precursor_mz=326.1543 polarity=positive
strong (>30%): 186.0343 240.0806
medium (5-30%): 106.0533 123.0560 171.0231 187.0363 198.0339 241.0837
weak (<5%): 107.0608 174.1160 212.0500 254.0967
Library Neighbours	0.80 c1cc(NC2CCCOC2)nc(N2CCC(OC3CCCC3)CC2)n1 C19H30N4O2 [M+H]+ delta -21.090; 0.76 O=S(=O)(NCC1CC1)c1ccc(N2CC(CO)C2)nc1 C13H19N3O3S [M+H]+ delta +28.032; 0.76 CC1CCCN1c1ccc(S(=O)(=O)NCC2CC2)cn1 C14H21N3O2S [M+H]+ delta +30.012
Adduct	[M+H]+
Candidate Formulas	C23H19NO (+1.1 ppm), C14H28ClNO3S (-2.5 ppm), C15H23N3O3S (+3.1 ppm), C13H25FNO5P (+4.9 ppm); 36 CHNOPSFCl formulas within 10 ppm
Formula	C15H23N3O3S
Precursor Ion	C15H24N3O3S+
Fragments	254.0967 C11H16N3O2S+; 240.0806 C10H14N3O2S+; 212.0500 C8H10N3O2S+; 107.0608 C6H7N2+; 106.0533 C6H6N2+
Smiles	CC1(O)CCN(c2ccc(S(=O)(=O)NCC3CC3)cn2)CC1
Name	N-(cyclopropylmethyl)-6-(4-hydroxy-4-methylpiperidin-1-yl)pyridine-3-sulfonamide
Instrument	Bruker timsTOF Pro 2
Collision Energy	40 eV
